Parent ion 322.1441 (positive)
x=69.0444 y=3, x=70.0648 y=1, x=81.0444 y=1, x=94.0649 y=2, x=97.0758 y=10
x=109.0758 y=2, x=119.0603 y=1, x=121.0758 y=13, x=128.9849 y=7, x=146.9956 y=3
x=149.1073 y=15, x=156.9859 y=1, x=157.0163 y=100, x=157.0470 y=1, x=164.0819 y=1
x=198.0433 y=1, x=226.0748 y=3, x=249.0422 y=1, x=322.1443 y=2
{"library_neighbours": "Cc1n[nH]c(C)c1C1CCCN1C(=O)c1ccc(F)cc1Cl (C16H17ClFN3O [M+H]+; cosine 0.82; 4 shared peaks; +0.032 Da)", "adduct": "[M+H]+", "formula": "C15H20ClN5O", "precursor_ion": "C15H21ClN5O+", "fragments": "157.0163 C6H6ClN2O+, 149.1073 C9H13N2+, 128.9849 C4H2ClN2O+, 121.0758 C7H9N2+, 97.0758 C5H9N2+, 69.0444 C3H5N2+", "smiles": "n1cc(Cl)c(C(=O)N2CCCC2c2ccnn2CC)n1CC", "name": "5-[1-(4-CHLORO-1-ETHYL-1H-PYRAZOLE-5-CARBONYL)PYRROLIDIN-2-YL]-1-ETHYL-1H-PYRAZOLE", "instrument": "Orbitrap ID-X", "collision_energy": "NCE 45"}
